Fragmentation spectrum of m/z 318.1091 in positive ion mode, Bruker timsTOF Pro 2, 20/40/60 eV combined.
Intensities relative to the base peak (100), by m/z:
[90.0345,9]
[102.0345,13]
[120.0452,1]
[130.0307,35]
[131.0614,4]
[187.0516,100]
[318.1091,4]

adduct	[M+H]+
candidate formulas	C15H15N3O5 (+2.1 ppm), C7H18Cl2FN9 (-8.8 ppm), C13H14F3N3O3 (+9.8 ppm), C19H15N3S (+9.9 ppm); 51 CHNOPSFCl formulas within 10 ppm
formula	C15H15N3O5
fragments	187.0516 C10H7N2O2+, 131.0614 C8H7N2+, 130.0307 C8H4NO+, 102.0345 C7H4N+, 90.0345 C6H4N+
smiles	c1cccc(-c2nc(C)no2)c1C(=O)N1CCOC(C(=O)O)C1
name	4-[2-(3-methyl-1,2,4-oxadiazol-5-yl)benzoyl]morpholine-2-carboxylic acid
